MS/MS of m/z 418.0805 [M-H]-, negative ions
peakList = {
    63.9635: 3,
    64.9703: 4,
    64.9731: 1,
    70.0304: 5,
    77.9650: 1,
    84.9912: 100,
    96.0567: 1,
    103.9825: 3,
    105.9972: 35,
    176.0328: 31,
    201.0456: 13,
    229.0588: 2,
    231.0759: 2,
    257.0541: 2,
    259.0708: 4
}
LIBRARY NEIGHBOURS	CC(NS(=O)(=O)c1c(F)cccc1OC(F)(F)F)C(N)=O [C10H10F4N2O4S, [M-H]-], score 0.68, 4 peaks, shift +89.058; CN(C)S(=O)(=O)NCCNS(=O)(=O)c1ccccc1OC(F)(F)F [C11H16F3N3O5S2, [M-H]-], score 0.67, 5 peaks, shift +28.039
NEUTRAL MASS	419.0875
FORMULA	C15H16F3N5O4S
SMILES	CCn1nncc1S(=O)(=O)NC1CCN(c2cccc(OC(F)(F)F)c2)C1=O
INSTRUMENT	Bruker timsTOF Pro 2
COLLISION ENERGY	60 eV
CCS	191.7
